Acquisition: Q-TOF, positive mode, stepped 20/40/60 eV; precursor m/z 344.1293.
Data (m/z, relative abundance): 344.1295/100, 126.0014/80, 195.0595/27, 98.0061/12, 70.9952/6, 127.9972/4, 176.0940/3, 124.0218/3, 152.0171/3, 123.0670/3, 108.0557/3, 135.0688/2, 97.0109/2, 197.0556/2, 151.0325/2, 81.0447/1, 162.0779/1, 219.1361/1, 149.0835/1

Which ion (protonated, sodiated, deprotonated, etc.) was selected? [M+H]+
Identify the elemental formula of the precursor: C15H18N7OS+
Name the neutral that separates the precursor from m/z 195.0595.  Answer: C6H7N5
Composition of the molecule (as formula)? C15H17N7OS
How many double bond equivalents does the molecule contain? 11
Which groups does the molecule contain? amide; aniline nitrogen; piperazine; thiazole
Deduced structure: Cc1nc2cncc(N3CCN(C(=O)c4scnc4C)CC3)n2n1
Title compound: 1-(4-methyl-1,3-thiazole-5-carbonyl)-4-{2-methyl-[1,2,4]triazolo[1,5-a]pyrazin-5-yl}piperazine
